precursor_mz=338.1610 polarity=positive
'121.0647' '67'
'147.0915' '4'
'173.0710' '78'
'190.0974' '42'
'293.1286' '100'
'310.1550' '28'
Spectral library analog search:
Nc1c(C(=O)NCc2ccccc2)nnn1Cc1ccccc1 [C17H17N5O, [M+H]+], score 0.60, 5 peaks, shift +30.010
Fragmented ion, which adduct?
[M+H]+
Formula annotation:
C18H19N5O2
Resolved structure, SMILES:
Cc1ccc(C(=O)NCCc2ccc(O)cc2)c(-n2cnnn2)c1C
Identify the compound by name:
EiM08-39695
Instrument:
Orbitrap ID-X
Collision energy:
20% (normalized)
